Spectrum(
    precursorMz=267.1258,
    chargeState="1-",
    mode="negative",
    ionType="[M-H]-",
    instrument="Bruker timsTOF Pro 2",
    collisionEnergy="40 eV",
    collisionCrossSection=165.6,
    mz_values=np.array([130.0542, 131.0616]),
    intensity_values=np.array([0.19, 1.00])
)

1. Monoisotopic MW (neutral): 268.1324
2. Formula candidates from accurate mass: C15H16N4O (+2.5 ppm), C10H16F4N4 (+7.3 ppm), C11H22ClFN2O2 (-8.6 ppm); 17 CHNOPSFCl formulas within 10 ppm
3. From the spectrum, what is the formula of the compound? C15H16N4O
4. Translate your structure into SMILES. C(#C)CCCCC(=O)Nc1ccccc1-n1ccnn1
5. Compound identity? N-[2-(1H-1,2,3-triazol-1-yl)phenyl]hept-6-ynamide
